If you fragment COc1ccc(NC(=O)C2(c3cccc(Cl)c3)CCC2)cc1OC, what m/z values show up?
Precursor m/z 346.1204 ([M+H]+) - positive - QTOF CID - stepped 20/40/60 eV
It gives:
	102.0467: 17 C8H6+
	125.0157: 20 C7H6Cl+
	129.0703: 29 C10H9+
	130.0782: 44 C10H10+
	137.0158: 41 C8H6Cl+
	138.0554: 39 C7H8NO2+
	152.0711: 19 C8H10NO2+
	153.0790: 44 C8H11NO2+
	165.0472: 31 C10H10Cl+
	318.0898: 20 C17H17ClNO3+
	346.1211: 100 C19H21ClNO3+
